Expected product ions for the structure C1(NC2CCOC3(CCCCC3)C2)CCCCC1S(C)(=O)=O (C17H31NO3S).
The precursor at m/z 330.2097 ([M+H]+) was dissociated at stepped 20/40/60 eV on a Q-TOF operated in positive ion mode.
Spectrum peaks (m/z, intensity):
330.2101	72
234.1161	100
216.1056	27
204.1056	30
178.0900	10
123.1173	9
99.0809	7
81.0703	25
Collision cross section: 177.6
